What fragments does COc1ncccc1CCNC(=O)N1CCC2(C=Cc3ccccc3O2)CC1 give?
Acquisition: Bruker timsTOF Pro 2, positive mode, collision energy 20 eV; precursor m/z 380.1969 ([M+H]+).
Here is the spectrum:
dominant, > 30 % | 185.0967 [C13H13O+],202.1234 [C13H16NO+],228.1026 [C14H14NO2+],380.1979 [C22H26N3O3+]
intermediate, 5–30 % | 173.0964 [C12H13O+],179.0821 [C9H11N2O2+],200.0714 [C12H10NO2+]
minor, ≤ 5 % | 136.0757 [C8H10NO+],153.1032 [C8H13N2O+],196.1081 [C9H14N3O2+],208.1082 [C10H14N3O2+]
Ion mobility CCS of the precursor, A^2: 194.9
